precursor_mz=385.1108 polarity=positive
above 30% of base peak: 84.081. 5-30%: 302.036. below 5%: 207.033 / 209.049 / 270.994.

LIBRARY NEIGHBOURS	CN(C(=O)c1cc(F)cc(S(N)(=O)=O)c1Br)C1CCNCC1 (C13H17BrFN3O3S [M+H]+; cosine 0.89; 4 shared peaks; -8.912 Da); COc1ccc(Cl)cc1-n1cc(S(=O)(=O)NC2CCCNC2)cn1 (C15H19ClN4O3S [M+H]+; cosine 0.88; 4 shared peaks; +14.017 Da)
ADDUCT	[M+H]+
NEUTRAL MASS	384.1023
FORMULA	C16H21ClN4O3S
PRECURSOR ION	C16H22ClN4O3S+
FRAGMENTS	302.036 C11H13ClN3O3S+; 270.994 C10H8ClN2O3S+; 209.049 C8H9N4OS+; 84.081 C5H10N+
DIAGNOSTIC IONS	84.081 = tetrahydropyridinium (piperidine type)
SMILES	n1(-c2cc(Cl)ccc2OC)cc(S(=O)(=O)N(C)C2CCNCC2)cn1
INSTRUMENT	Bruker timsTOF Pro 2
COLLISION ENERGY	40 eV
